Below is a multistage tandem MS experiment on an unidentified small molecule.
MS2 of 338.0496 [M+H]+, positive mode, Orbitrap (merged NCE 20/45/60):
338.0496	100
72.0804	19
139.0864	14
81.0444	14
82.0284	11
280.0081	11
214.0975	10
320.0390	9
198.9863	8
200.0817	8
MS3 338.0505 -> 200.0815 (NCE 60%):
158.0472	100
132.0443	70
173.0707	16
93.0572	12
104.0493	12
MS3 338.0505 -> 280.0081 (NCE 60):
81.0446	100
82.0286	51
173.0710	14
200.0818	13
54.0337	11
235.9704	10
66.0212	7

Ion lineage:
C14H17BrN3O2+ -(C3H7BrO)-> C11H10N3O+
C14H17BrN3O2+ -(C3H6O)-> C11H11BrN3O+
- Give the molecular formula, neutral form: C14H16BrN3O2
- Structure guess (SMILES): CC(O)CN(C)c1cc(Oc2ccccc2Br)ncn1
